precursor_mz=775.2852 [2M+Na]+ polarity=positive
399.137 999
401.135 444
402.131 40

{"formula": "C19H22ClFN4O", "rdbe": "10", "instrument": "Bruker timsTOF Pro 2", "collision_energy": "stepped 20/40/60 eV", "ccs": "263.0"}
